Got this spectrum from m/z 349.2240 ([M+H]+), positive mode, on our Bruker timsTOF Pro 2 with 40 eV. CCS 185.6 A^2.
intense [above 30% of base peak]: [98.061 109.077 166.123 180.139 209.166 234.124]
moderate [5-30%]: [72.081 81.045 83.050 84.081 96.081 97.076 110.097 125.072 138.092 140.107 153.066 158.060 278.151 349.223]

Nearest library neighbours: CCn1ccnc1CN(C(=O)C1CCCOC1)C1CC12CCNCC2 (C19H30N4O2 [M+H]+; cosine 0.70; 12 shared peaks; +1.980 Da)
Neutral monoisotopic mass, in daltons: 348.2161
State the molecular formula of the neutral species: C18H28N4O3
Peak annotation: 234.124 C12H16N3O2+, 180.139 C11H18NO+, 109.077 C6H9N2+
Best-matching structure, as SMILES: Cn1c(CN2CCC(CC(=O)N3CCCC3)CC2)cc(=O)n(C)c1=O
